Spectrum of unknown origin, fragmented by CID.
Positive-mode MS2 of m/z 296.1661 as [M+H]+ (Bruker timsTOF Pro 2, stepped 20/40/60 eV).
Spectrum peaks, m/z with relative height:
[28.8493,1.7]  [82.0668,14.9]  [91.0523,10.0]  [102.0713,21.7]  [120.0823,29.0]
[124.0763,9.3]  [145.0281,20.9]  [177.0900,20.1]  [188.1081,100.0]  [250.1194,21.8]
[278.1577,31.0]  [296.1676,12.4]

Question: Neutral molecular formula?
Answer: C16H22FNO3
Question: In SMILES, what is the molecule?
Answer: Cc1ccc(OCCCC(=O)N2CC(F)CC2CO)cc1
Question: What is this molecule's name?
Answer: 1-[4-fluoro-2-(hydroxymethyl)pyrrolidin-1-yl]-4-(4-methylphenoxy)butan-1-one
